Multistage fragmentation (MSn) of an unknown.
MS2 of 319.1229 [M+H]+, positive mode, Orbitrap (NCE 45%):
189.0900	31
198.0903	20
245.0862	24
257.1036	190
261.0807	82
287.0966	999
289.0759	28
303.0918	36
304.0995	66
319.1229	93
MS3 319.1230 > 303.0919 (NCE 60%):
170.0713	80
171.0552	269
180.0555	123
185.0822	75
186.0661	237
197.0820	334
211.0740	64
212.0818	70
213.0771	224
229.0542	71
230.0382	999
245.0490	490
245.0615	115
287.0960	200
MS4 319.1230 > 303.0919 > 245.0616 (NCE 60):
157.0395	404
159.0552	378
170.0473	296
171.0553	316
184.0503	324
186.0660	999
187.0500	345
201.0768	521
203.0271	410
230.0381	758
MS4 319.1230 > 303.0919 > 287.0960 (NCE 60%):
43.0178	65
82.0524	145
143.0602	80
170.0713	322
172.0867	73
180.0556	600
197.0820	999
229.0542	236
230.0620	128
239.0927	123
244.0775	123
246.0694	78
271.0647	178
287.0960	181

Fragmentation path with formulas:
C15H19N4O2S+ -(CH4)-> C14H15N4O2S+ -(C2H4NO)-> C12H11N3OS+
C15H19N4O2S+ -(CH4)-> C14H15N4O2S+ -(O)-> C14H15N4OS+
Question: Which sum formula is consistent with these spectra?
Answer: C15H18N4O2S
Question: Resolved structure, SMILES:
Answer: COc1ccc(NC(C)=O)cc1Nc1nc(SC)ncc1C
Question: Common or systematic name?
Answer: N-(4-methoxy-3-{[5-methyl-2-(methylsulfanyl)pyrimidin-4-yl]amino}phenyl)acetamide
